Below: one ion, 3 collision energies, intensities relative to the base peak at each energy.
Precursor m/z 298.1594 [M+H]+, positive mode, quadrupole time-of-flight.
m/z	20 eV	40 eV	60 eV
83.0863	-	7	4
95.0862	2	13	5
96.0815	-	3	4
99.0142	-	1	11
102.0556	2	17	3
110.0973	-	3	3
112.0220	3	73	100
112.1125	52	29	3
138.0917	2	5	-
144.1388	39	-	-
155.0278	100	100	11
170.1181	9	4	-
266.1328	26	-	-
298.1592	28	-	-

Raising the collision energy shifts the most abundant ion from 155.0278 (C6H7N2OS+) to 112.0220 (C5H6NS+).
{"formula": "C14H23N3O2S", "smiles": "COC1(C)CCCN(C(=O)NCCc2nccs2)CC1"}
